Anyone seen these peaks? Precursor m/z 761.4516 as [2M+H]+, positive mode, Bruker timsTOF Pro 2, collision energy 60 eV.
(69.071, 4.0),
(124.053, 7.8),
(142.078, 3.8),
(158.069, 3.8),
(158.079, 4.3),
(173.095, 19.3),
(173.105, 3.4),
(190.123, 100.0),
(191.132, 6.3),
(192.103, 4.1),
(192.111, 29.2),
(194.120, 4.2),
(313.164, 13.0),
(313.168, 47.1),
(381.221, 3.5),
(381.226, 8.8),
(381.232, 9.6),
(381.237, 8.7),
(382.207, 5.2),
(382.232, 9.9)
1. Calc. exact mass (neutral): 380.2212
2. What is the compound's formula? C22H28N4O2
3. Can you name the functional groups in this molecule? methoxy; urea; benzene ring; pyrazole
4. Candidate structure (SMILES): COc1ccc2c(c1)C1(CC1)CN(C(=O)Nc1cc(C)n(C(C)C3CC3)n1)C2
